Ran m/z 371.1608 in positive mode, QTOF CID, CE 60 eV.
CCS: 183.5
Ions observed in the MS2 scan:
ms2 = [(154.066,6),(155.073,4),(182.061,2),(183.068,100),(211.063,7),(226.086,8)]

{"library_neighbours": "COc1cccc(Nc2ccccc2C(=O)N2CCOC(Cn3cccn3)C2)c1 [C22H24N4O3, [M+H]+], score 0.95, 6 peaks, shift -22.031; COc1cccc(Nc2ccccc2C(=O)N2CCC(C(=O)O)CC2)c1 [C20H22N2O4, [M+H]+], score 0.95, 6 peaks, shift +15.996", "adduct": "[M+H]+", "formula": "C20H22N2O5", "fragments": "226.086 C14H12NO2+, 211.063 C13H9NO2+, 183.068 C12H9NO+, 155.073 C11H9N+, 154.066 C11H8N+", "smiles": "N(c1cccc(OC)c1)c1ccccc1C(=O)N1CCOC(CC(=O)O)C1"}
